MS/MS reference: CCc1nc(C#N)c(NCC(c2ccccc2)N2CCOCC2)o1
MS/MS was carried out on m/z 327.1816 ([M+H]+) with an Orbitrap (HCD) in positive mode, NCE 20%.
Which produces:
mz | 88.0755 | 142.0650 | 157.0759 | 185.0709 | 191.1291 | 220.1320 | 240.1131 | 327.1817
INTENSITY | 1.00 | 0.10 | 0.10 | 0.56 | 0.11 | 0.14 | 0.22 | 0.99
